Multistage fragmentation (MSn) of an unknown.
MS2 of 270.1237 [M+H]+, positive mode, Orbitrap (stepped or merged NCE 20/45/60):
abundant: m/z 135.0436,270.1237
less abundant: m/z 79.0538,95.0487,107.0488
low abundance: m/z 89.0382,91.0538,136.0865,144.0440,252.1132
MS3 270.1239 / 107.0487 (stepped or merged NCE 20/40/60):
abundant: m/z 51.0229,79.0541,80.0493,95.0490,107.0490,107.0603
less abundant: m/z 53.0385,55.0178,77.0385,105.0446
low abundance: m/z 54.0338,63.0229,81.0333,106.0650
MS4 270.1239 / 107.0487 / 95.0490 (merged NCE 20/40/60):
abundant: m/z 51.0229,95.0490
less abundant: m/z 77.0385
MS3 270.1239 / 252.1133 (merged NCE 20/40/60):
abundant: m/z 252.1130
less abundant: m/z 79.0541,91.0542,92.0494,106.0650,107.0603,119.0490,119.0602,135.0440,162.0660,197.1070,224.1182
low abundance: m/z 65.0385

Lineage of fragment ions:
C15H16N3O2+, minus C8H9N3O gives C7H7O+, minus C gives C6H7O+
C15H16N3O2+, minus H2O gives C15H14N3O+
Q: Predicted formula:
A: C15H15N3O2
Q: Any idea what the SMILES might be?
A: O=C(O)c1cccc(CNc2ncnc3c2CCC3)c1
